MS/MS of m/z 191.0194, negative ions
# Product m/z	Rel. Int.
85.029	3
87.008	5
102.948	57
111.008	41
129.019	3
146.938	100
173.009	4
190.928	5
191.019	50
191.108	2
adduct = [M-H]-
neutral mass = 192.0270
formula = C6H8O7
instrument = Orbitrap ID-X
collision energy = 20% (normalized)
